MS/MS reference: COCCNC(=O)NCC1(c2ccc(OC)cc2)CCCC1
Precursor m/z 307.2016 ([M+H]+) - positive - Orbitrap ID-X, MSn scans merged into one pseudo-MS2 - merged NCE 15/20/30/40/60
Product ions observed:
mz:76.075, rel:100, ion:C3H10NO+ / mz:44.049, rel:41, ion:C2H6N+ / mz:307.201, rel:23, ion:C17H27N2O3+ / mz:121.064, rel:19, ion:C8H9O+ / mz:232.133, rel:4, ion:C14H18NO2+ / mz:189.127, rel:4, ion:C13H17O+ / mz:220.090, rel:3 / mz:78.046, rel:3, ion:C6H6+
